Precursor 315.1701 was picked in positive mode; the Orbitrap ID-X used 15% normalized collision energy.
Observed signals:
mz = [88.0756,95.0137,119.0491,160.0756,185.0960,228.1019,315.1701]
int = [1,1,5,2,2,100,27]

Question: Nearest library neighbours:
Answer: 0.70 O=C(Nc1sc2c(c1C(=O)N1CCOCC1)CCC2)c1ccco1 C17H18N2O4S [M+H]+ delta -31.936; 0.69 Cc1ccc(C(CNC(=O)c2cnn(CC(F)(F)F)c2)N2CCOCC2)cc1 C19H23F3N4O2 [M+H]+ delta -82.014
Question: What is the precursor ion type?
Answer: [M+H]+
Question: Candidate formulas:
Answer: C18H22N2O3 (-0.7 ppm), C10H26N4O5S (+1.4 ppm), C13H23ClN6O (+2.0 ppm), C11H22N8OS (-2.9 ppm), C18H25ClF2 (+4.9 ppm); 18 CHNOPSFCl formulas within 5 ppm
Question: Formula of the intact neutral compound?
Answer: C18H22N2O3
Question: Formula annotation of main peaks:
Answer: 228.1019 C14H14NO2+
Question: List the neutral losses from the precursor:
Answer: C4H9NO (morpholine) to 228.1019
Question: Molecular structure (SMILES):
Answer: Cc1ccc(C(CNC(=O)c2ccco2)N2CCOCC2)cc1
